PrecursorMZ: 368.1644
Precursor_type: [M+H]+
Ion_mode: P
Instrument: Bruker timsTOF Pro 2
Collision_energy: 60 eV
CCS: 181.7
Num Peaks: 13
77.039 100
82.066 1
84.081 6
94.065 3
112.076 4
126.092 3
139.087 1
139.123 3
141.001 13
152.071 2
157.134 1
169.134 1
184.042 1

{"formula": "C17H25N3O4S", "smiles": "CCNC(=O)C1CCCN(C(=O)CN(C)S(=O)(=O)c2ccccc2)C1"}
